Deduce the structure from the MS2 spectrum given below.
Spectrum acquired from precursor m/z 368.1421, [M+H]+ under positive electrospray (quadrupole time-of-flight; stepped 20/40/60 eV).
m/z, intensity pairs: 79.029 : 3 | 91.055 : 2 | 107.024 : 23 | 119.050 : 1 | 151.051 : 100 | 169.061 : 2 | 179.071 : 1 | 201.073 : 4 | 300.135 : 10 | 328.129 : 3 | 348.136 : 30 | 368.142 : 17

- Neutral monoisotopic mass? 367.1344
- Assign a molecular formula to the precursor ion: C17H20F2N3O4+
- Which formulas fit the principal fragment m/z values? 348.136 C17H19FN3O4+, 300.135 C16H18N3O3+, 201.073 C10H11F2O2+, 151.051 C7H7N2O2+, 107.024 C5H3N2O+
- m/z 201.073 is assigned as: C10H11F2O2+
- Mass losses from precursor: FH (hydrogen fluoride) to 348.136
- Provide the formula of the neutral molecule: C17H19F2N3O4
- Total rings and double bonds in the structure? 9
- Functional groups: amide; methoxy; benzene ring; imidazole
- Annotation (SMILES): COc1ccc(CCNC(=O)c2cn3c(n2)COCC3)cc1OC(F)F
- What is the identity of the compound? N-{2-[3-(difluoromethoxy)-4-methoxyphenyl]ethyl}-5H,6H,8H-imidazo[2,1-c][1,4]oxazine-2-carboxamide
